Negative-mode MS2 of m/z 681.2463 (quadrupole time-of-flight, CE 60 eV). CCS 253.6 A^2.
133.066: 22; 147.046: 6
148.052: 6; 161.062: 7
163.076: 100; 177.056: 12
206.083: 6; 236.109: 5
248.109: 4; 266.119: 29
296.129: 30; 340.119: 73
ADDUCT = [2M-H]-
FORMULA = C19H19NO5
RDBE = 11
SMILES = COc1ccc2c(c1)OCC(C(=O)NCc1cccc(C(=O)O)c1)C2
